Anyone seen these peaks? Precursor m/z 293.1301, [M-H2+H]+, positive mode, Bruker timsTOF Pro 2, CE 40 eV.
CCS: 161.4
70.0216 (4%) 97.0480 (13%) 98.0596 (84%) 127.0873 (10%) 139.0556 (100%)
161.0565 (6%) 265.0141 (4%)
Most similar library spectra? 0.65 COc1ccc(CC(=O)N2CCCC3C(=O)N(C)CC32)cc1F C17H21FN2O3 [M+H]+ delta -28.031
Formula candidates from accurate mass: C15H19FN2O3 (+1.7 ppm), C12H20F2N2O4 (-2.2 ppm), C13H24FO4P (-3.9 ppm), C18H18N2O2 (+5.6 ppm), C15H19F5 (-7.5 ppm); 25 CHNOPSFCl formulas within 10 ppm
Assigned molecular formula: C15H19FN2O3
Peak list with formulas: 139.0556 C8H8FO+, 127.0873 C6H11N2O+, 98.0596 C5H8NO+
What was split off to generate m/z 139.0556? C7H10N2O2
List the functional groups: amide; methoxy; secondary amine; benzene ring; morpholine; pyrrolidine; aryl fluoride
Structure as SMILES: COc1ccc(CC(=O)N2CCOC3CNCC32)cc1F
